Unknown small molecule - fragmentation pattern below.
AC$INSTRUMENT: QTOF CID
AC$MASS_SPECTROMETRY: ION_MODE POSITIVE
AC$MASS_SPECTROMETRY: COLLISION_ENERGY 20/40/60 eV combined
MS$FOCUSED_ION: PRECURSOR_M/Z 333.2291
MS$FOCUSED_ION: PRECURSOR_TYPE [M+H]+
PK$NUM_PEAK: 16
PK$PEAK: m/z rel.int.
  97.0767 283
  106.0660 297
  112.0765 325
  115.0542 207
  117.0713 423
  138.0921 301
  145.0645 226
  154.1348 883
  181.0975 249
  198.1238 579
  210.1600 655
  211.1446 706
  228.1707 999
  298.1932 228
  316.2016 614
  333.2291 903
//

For [M+H]+ the neutral molecule weighs 333.2291 - 1.0073 = 332.2218.
16 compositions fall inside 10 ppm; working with C18H28N4O2 (+1.8 ppm; RDBE 7).
Peak-by-peak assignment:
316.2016 C18H26N3O2+, loss of ammonia (H3N)
228.1707 C11H22N3O2+, loss of C7H7N
211.1446 C11H19N2O2+, loss of C7H10N2
210.1600 C11H20N3O+, loss of C7H9NO
154.1348 C8H16N3+, loss of C10H13NO2
Possible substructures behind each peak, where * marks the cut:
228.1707 *C(C)C(=O)N1CCCC(C(=O)NCCN)C1
211.1446 *CCNC(=O)C1CCCN(C(=O)C(*)C)C1
Structure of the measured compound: 1-(3-amino-2-methyl-3-phenylpropanoyl)-N-(2-aminoethyl)piperidine-3-carboxamide, C18H28N4O2, CC(C(=O)N1CCCC(C(=O)NCCN)C1)C(N)c1ccccc1.
